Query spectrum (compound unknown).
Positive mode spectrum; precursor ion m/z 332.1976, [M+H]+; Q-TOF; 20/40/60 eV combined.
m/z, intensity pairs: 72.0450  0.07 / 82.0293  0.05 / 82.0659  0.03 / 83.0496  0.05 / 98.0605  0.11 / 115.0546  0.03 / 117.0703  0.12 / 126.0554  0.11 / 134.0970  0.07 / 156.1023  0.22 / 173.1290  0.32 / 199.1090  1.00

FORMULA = C18H25N3O3
RDBE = 8
SMILES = CN(C)C(=O)C1CCC(CNC(=O)NC2Cc3ccccc3C2)O1
